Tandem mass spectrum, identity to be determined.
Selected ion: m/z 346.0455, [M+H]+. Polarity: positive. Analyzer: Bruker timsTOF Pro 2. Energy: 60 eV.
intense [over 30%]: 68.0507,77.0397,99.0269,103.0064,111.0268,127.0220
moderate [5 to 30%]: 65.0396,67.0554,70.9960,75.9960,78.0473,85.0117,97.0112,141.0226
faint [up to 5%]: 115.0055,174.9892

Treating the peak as [M+H]+ leaves a neutral of 346.0455 - 1.0073 = 345.0382 Da.
Accurate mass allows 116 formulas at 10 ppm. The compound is C13H16ClN3O2S2 (+2.8 ppm, 7 rings plus double bonds).
Diagnostic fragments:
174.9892 C6H7O2S2+, loss of C7H10ClN3
141.0226 C6H6ClN2+, loss of C7H11NO2S2
111.0268 C6H7S+, loss of C7H10ClN3O2S
103.0064 C3H4ClN2+, loss of C10H13NO2S2
99.0269 C5H7S+, loss of C8H10ClN3O2S
97.0112 C5H5S+, loss of C8H12ClN3O2S
68.0507 C4H6N+, loss of C9H11ClN2O2S2
The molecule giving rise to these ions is Cc1cc(C)c(S(=O)(=O)N2CCC(n3cc(Cl)cn3)C2)s1 (C13H16ClN3O2S2).
